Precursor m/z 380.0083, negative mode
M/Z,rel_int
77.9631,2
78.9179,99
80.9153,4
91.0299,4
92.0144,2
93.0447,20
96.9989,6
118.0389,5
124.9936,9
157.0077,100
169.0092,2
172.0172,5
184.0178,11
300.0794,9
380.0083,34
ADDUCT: [M-H]-
FORMULA: C15H16BrN3O2S
PRECURSOR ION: C15H15BrN3O2S-
FRAGMENTS: 300.0794 C15H14N3O2S-, 184.0178 C6H6N3O2S-, 172.0172 C5H6N3O2S-, 157.0077 C5H5N2O2S-, 124.9936 C5H3NOS-, 96.9989 C4H3NS-, 93.0447 C5H5N2-, 78.9179 Br-
SMILES: NS(=O)(=O)c1cccnc1NCC1(c2ccccc2Br)CC1
INSTRUMENT: Bruker timsTOF Pro 2
COLLISION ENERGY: 40 eV
CCS: 174.5
